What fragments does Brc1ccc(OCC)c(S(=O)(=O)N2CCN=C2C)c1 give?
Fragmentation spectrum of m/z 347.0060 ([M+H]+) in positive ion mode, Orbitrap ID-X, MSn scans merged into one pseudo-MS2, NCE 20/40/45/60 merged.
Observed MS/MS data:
BEGIN PEAKS
44.9793 ; intensité 4
57.9871 ; intensité 11
63.0228 ; intensité 33
64.0306 ; intensité 12
65.0384 ; intensité 4
83.0602 ; intensité 11 (C4H7N2+)
84.0027 ; intensité 27
91.0541 ; intensité 3 (C7H7+)
92.9333 ; intensité 8
111.9976 ; intensité 21
116.9333 ; intensité 22
120.0569 ; intensité 4 (C8H8O+)
137.0054 ; intensité 10 (C7H5OS+)
138.0132 ; intensité 10 (C7H6OS+)
142.9489 ; intensité 96 (C5H4Br+)
190.9160 ; intensité 65 (C5H4BrOS+)
218.9110 ; intensité 79 (C6H4BrO2S+)
347.0057 ; intensité 100 (C12H16BrN2O3S+)
END PEAKS
